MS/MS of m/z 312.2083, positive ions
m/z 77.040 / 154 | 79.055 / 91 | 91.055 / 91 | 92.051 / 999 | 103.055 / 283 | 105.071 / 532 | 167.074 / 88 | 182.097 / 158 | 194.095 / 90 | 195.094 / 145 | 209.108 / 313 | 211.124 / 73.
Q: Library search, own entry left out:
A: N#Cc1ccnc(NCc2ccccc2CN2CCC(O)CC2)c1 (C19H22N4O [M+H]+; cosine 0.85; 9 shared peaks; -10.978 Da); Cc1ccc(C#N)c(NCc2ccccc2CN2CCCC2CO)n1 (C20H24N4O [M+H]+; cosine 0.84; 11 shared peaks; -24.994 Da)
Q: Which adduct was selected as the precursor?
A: [M+H]+
Q: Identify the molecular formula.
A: C19H25N3O
Q: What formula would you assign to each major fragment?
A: 209.108 C14H13N2+, 105.071 C8H9+, 92.051 C6H6N+
Q: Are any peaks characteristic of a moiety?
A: 91.055 = benzyl/tropylium; 77.040 = phenyl
Q: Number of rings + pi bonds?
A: 9
Q: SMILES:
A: c1cccc(CNc2cc(C)ccn2)c1CN1CCCC1CO
Q: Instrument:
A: Bruker timsTOF Pro 2
Q: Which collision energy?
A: 60 eV
